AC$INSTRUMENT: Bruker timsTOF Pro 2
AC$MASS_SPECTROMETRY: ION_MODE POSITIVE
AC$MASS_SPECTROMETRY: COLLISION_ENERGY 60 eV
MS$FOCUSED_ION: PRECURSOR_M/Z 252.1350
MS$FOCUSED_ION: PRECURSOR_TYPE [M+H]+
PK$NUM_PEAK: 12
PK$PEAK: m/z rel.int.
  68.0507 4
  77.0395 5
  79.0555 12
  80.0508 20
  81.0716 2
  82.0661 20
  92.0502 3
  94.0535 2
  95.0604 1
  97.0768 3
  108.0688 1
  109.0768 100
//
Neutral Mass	251.1270
Precursor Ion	C12H18N3O3+
Formula	C12H17N3O3
Smiles	n1c(C)cc(C)n1CC(=O)NC1(C(=O)O)CCC1
